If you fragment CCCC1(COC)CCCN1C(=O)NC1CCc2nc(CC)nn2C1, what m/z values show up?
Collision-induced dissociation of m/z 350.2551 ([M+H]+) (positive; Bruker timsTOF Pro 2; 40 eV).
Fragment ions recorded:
109.1021:2[C8H13+] 126.1286:10[C8H16N+] 150.1032:11[C8H12N3+] 167.1298:2[C8H15N4+] 193.1090:100[C9H13N4O+] 318.2296:3[C17H28N5O+] 350.2563:3[C18H32N5O2+]
Collision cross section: 187.1
